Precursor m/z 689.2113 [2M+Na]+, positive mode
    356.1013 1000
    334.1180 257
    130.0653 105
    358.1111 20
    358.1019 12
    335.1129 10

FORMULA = C19H15N3O3
DIAGNOSTIC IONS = 130.0653 = indolylmethyl (quinolinium)
NAME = 2-(1H-indol-3-yl)-N-(2-methyl-1,3-dioxo-2,3-dihydro-1H-isoindol-5-yl)acetamide
SMILES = c1[nH]c2ccccc2c1CC(=O)Nc1ccc2c(c1)C(=O)N(C)C2=O
INSTRUMENT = Bruker timsTOF Pro 2
COLLISION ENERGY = stepped 20/40/60 eV
CCS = 258.4
